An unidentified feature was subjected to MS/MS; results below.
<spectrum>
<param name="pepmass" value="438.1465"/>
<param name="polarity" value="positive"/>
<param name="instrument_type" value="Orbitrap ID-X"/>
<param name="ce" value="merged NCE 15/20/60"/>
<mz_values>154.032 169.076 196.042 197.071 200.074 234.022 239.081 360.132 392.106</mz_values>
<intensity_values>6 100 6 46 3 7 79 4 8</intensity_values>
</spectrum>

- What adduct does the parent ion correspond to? [M+H]+
- Neutral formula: C23H23N3O4S
- Give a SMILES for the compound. c12cccc3c1c(ccc2)NC(CC(=O)Nc1sc(C)c(C)c1C(=O)OCC)C(=O)N3
